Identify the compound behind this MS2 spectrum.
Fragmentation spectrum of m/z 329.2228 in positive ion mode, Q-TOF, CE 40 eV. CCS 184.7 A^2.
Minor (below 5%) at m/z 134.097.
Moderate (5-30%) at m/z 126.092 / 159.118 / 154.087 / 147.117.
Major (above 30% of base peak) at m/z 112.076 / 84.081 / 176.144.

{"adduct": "[M+H]+", "formula": "C20H28N2O2", "smiles": "CC(=O)N1CCCC(C(=O)N2CCc3c(cccc3C(C)C)C2)C1", "name": "1-{3-[5-(propan-2-yl)-1,2,3,4-tetrahydroisoquinoline-2-carbonyl]piperidin-1-yl}ethan-1-one"}
